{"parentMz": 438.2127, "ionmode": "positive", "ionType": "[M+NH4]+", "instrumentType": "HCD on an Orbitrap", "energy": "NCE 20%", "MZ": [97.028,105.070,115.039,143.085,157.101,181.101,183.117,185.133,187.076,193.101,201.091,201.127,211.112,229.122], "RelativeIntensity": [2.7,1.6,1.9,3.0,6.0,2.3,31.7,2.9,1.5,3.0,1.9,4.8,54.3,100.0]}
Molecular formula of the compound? C22H28O8. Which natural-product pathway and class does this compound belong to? Terpenoids; Sesquiterpenoids; Germacrane sesquiterpenoids. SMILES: C=C1C(=O)OC2C=C(C)C(OC(C)=O)CC=C(C)CC(OC(=O)C(=CCO)CO)C12. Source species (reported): Schkuhria pinnata, Eupatorium cannabinum, Eupatorium glehnii, among others.
